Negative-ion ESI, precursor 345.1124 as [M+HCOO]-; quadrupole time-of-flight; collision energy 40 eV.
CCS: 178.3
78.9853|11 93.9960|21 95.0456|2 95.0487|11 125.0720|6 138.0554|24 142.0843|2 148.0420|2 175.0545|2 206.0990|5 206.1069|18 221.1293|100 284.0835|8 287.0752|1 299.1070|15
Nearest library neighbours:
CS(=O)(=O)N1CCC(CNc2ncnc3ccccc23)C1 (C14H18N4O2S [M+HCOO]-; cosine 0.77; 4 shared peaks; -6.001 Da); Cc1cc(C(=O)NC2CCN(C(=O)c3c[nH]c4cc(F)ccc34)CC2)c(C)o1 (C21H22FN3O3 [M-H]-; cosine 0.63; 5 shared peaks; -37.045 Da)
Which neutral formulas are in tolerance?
C13H20N2O4S (-0.6 ppm), C11H14F2N6O2 (-1.4 ppm), C13H18ClFN4O (-3.7 ppm); 45 CHNOPSFCl formulas within 10 ppm
Elemental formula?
C13H20N2O4S
Assign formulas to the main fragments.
221.1293 C12H17N2O2-, 138.0554 C7H8NO2-, 93.9960 CH4NO2S-
Molecular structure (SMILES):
O=S(C)(=O)N1CCC(CNC(=O)c2c(C)coc2C)C1
